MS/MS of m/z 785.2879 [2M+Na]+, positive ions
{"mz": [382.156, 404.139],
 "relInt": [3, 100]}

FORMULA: C21H20FN3O3
INSTRUMENT: Bruker timsTOF Pro 2
COLLISION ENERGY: 20 eV
CCS: 257.1
